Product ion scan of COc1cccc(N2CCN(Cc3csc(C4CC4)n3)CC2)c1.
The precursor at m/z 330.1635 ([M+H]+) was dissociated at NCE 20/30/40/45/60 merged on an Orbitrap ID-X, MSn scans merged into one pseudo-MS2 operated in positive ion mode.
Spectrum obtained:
44.9793 524
63.0228 122 C5H3+
68.0492 92 C4H6N+
70.9948 678
89.0384 300 C7H5+
92.0255 75 C6H4O+
92.0493 69 C6H6N+
95.0490 72 C6H7O+
107.0728 112 C7H9N+
133.0105 437
135.0677 225 C8H9NO+
138.0369 620 C7H8NS+
150.0912 793 C9H12NO+
188.0163 363
191.1178 88 C11H15N2O+
330.1634 999 C18H24N3OS+
